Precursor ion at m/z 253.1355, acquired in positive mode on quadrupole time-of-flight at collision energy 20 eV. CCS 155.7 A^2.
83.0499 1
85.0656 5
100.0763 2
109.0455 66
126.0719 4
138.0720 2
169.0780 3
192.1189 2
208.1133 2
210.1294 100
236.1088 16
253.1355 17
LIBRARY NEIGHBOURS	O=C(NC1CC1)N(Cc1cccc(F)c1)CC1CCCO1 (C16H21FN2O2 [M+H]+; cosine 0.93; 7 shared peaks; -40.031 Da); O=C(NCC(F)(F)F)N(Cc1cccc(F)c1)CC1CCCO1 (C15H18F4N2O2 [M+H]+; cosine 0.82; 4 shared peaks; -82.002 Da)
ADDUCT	[M+H]+
FORMULA	C13H17FN2O2
FRAGMENTS	236.1088 C13H15FNO2+; 210.1294 C12H17FNO+; 126.0719 C7H9FN+; 109.0455 C7H6F+; 85.0656 C5H9O+
DIAGNOSTIC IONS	109.0455 = fluorobenzyl
GROUPS	urea; benzene ring; aryl fluoride
SMILES	NC(=O)N(Cc1cccc(F)c1)CC1CCCO1
